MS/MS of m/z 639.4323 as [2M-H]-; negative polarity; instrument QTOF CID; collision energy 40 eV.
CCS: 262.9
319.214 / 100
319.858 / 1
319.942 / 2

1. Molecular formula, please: C17H28N4O2
2. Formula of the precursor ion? C34H55N8O4-
3. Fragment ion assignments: 319.214 C17H27N4O2-
